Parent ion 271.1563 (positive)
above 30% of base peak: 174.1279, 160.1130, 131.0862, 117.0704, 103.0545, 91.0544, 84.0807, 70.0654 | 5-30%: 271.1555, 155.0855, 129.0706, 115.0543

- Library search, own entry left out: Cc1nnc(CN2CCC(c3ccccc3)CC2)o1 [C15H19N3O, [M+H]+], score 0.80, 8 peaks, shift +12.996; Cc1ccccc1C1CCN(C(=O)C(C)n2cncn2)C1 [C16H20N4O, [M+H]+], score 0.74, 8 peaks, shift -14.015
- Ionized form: [M+H]+
- From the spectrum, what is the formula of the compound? C15H18N4O
- Output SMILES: O=C(Cn1cncn1)N1CCC(c2ccccc2)CC1
- Identify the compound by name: 1-(4-phenylpiperidin-1-yl)-2-(1H-1,2,4-triazol-1-yl)ethan-1-one
- Which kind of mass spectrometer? Bruker timsTOF Pro 2
- CE: 40 eV
- Collision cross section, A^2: 173.4
